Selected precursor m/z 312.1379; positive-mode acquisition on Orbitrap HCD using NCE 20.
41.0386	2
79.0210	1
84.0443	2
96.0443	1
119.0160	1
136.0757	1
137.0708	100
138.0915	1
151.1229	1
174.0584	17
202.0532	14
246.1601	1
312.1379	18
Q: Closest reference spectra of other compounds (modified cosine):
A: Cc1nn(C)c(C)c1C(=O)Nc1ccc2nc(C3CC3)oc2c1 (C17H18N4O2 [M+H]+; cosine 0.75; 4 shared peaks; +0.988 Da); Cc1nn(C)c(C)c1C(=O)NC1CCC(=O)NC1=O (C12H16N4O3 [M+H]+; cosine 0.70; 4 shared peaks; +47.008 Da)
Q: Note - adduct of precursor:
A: [M+H]+
Q: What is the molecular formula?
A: C14H21N3O3S
Q: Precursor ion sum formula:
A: C14H22N3O3S+
Q: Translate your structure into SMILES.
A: C=CCN(C(=O)c1c(C)nn(C)c1C)C1CCS(=O)(=O)C1
